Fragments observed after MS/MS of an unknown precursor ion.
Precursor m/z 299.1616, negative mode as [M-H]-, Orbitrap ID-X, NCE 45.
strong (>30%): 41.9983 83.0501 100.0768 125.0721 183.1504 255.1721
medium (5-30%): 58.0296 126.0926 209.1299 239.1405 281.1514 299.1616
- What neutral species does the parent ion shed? H2O (water) to 281.1514; CO2 (carbon dioxide) to 255.1721; C2H4O2 (acetic acid) to 239.1405
- Elemental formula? C14H24N2O5
- Connectivity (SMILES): C(=O)(CC(C)CC(=O)O)NC1CCN(C(=O)OCC)CC1
